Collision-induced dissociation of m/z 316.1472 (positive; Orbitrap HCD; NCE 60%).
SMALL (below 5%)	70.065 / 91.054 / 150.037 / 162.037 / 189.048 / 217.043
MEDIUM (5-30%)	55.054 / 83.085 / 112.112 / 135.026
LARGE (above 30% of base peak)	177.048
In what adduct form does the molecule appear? [M+H]+. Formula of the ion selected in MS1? C17H22N3OS+. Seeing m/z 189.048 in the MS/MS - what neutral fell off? C7H13NO. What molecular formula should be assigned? C17H21N3OS. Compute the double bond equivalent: 9. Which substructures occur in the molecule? amide, secondary amine, benzene ring, thiazole. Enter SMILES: O=C(CNC1CCCCC1)Nc1nc(-c2ccccc2)cs1.
